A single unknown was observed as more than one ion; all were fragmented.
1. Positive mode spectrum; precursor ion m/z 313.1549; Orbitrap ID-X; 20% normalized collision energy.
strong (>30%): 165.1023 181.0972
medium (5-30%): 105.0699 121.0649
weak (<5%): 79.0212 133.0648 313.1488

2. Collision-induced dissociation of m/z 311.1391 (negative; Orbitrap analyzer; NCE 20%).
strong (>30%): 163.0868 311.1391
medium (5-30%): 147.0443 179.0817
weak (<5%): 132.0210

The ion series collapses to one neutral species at 312.1476 from 313.1549 as [M+H]+, 312.1464 from 311.1391 as [M-H]-.
Molecular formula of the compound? C18H20N2O3. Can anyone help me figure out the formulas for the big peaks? from the [M+H]+ precursor, 181.0972 C9H13N2O2+; 165.1023 C9H13N2O+; 121.0649 C8H9O+; 105.0699 C8H9+. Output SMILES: COc1ccc(CC(=O)NNC(=O)CCc2ccccc2)cc1.
